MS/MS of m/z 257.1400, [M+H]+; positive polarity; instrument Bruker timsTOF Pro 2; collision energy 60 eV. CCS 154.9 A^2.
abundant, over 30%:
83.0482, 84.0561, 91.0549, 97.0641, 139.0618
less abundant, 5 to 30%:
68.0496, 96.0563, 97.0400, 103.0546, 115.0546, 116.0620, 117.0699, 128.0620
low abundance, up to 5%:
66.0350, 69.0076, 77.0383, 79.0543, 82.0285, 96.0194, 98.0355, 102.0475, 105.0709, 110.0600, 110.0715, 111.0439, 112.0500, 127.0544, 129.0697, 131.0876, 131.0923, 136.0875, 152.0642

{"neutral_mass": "256.1324", "fragments": "91.0549 C7H7+, 84.0561 C3H6N3+, 83.0482 C5H7O+", "diagnostic_ions": "91.0549 = benzyl/tropylium; 77.0383 = phenyl", "formula": "C14H16N4O", "rdbe": "9", "groups": "amide; benzene ring", "smiles": "N1(C(=O)c2cnnn2C)CCC1Cc1ccccc1"}
